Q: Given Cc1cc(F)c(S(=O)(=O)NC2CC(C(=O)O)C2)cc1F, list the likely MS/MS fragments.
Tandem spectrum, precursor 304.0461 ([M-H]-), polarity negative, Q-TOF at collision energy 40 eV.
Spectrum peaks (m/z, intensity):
(77.965 0.17);(107.030 0.37);(127.036 1.00);(142.047 0.18);(186.003 0.14);(190.999 0.02);(206.009 0.62)
CCS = 163.1
